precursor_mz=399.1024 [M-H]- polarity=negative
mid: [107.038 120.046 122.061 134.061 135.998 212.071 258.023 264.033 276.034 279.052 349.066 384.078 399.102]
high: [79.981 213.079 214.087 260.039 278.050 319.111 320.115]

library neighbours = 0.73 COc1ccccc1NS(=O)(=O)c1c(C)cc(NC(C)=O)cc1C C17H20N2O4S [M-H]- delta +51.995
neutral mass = 400.1093
formula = C20H20N2O5S
fragments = 278.050 C13H12NO4S-; 260.039 C13H10NO3S-; 214.087 C13H12NO2-; 212.071 C13H10NO2-; 79.981 H2NO2S-
groups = amide; methoxy; aniline nitrogen; sulfonamide; benzene ring; furan
smiles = c1(NS(=O)(=O)c2cc(C(=O)NCc3ccco3)ccc2C)ccccc1OC
instrument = Bruker timsTOF Pro 2
collision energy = 40 eV
ccs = 190.7
